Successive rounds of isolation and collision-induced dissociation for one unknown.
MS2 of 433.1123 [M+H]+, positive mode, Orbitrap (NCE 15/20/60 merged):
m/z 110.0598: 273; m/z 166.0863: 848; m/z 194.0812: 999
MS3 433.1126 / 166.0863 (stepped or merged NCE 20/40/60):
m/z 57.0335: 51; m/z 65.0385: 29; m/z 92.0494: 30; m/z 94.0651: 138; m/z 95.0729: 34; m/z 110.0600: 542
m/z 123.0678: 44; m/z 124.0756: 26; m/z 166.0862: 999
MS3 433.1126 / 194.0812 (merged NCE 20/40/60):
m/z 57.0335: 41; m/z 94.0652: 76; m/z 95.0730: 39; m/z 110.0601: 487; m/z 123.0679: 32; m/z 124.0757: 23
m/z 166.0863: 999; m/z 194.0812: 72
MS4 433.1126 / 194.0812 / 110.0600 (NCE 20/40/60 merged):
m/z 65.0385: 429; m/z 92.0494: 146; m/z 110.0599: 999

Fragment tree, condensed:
C21H26BrN2O3+, minus C12H14BrNO gives C9H12NO2+
C21H26BrN2O3+, minus C11H14BrN gives C10H12NO3+, minus C4H4O2 gives C6H8NO+
{"formula": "C21H25BrN2O3", "smiles": "Cc1ccn(CC(C)(O)C(=O)N2CCC(c3ccc(Br)cc3)CC2)c(=O)c1"}
